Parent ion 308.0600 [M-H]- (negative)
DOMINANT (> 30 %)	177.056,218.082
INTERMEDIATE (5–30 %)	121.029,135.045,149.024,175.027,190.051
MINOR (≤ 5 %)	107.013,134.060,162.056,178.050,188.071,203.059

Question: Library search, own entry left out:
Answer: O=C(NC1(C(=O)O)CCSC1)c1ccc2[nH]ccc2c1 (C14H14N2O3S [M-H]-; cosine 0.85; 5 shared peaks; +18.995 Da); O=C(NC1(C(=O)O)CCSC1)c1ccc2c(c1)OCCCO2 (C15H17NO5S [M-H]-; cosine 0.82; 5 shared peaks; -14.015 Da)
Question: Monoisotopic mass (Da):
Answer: 309.0671
Question: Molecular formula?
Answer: C14H15NO5S
Question: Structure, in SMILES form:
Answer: O=C(NC1(C(=O)O)CCSC1)c1ccc2c(c1)OCCO2
Question: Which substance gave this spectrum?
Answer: 3-(2,3-dihydro-1,4-benzodioxine-6-amido)thiolane-3-carboxylic acid
Question: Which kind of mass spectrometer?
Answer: Bruker timsTOF Pro 2
Question: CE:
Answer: 40 eV
Question: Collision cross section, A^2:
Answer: 176.9
